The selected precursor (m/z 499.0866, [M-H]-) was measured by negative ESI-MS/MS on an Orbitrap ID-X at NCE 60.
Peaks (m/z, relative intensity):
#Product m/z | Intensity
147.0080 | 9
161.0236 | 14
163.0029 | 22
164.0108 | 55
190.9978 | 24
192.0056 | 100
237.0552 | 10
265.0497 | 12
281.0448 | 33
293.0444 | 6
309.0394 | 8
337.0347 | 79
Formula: C24H20O12
Fragments: 337.0347 C18H9O7-; 192.0056 C9H4O5-; 164.0108 C8H4O4-
Np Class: Shikimates and Phenylpropanoids > Coumarins > Simple coumarins
Smiles: O=c1ccc2ccc(Oc3cc4cc(O)c(OC5OC(CO)C(O)C(O)C5O)cc4oc3=O)cc2o1
Name: demethyldaphnoretin-7-O-glucoside
Reported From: Daphne oleoides
